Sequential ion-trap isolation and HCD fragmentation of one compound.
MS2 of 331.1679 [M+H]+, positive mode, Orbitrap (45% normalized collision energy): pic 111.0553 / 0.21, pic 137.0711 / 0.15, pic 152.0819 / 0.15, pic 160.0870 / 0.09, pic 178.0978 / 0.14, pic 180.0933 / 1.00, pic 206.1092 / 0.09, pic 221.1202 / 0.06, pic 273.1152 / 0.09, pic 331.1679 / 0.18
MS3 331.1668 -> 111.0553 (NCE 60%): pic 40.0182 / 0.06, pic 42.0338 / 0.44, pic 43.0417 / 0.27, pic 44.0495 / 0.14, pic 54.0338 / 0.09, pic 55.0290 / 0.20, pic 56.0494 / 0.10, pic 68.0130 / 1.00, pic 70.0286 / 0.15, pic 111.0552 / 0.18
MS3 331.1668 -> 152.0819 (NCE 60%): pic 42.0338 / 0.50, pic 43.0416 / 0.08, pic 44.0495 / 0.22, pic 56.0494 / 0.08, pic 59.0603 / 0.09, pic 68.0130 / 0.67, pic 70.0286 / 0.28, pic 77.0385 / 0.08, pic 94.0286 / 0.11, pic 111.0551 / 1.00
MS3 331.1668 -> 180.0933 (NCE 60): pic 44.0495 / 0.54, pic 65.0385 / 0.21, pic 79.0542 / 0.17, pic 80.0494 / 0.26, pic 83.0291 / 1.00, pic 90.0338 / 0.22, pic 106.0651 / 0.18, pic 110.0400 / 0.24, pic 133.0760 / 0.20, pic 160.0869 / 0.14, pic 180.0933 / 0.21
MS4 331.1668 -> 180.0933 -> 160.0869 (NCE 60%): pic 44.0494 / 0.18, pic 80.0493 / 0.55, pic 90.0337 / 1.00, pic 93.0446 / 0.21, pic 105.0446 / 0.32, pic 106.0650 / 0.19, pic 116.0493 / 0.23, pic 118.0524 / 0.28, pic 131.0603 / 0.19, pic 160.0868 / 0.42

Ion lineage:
C16H20FN6O+ -(C11H13FN4)-> C5H7N2O+
C16H20FN6O+ -(C9H10FN3)-> C7H10N3O+
C16H20FN6O+ -(C7H9N3O)-> C9H11FN3+ -(FH)-> C9H10N3+
formula: C16H19FN6O
smiles: n1cnc(N2CCN(c3cc(=O)n(C)cn3)CC2)c(F)c1C1CC1
